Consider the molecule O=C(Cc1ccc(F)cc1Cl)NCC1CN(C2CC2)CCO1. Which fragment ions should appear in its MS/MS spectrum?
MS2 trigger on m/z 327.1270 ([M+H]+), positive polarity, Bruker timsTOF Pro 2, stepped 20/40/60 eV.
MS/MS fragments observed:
strong (>30%): 143.0066 327.1278
medium (5-30%): 128.1078 140.1078
weak (<5%): 84.0817 114.0920
Ion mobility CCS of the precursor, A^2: 172.4
